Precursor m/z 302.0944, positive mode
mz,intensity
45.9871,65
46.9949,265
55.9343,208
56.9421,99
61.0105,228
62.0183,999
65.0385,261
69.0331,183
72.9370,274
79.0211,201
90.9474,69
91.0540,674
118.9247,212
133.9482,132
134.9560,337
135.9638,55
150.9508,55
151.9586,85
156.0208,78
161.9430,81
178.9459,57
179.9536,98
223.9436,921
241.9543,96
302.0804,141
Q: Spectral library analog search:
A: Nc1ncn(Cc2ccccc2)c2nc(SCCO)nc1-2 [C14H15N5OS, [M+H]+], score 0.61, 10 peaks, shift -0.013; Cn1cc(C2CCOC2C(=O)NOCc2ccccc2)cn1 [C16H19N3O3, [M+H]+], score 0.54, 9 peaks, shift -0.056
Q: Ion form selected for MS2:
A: [M+H]+
Q: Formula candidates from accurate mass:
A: C10H15F4N3OS (-0.2 ppm), C9H18Cl2FN5O (-0.4 ppm), C17H16ClNO2 (+0.6 ppm), C15H15N3O2S (-4.6 ppm); 21 CHNOPSFCl formulas within 5 ppm
Q: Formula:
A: C17H16ClNO2
Q: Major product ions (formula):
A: 156.0208 C7H7ClNO+, 91.0540 C7H7+, 69.0331 C4H5O+
Q: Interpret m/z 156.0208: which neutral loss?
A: C10H10O
Q: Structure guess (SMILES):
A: c1cccc(COc2ccc(Cl)cc2NC(=O)C2CC2)c1
Q: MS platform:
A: Orbitrap ID-X, MSn scans merged into one pseudo-MS2
Q: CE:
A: NCE 15/20/40/60 merged
